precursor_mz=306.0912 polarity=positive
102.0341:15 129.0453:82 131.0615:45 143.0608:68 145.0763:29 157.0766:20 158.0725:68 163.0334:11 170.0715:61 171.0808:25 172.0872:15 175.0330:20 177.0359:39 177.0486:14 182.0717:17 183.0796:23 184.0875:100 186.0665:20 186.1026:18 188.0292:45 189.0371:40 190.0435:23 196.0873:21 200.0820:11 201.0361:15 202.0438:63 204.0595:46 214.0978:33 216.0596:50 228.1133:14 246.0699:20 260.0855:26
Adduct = [M+H]+
Formula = C14H15N3O3S
Precursor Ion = C14H16N3O3S+
Fragments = 184.0875 C11H10N3+, 158.0725 C9H8N3+, 129.0453 C8H5N2+
Smiles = O=C(O)CSc1nc2ccccc2nc1N1CCOCC1
Instrument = Bruker timsTOF Pro 2
Collision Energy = 40 eV
Ccs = 166.6
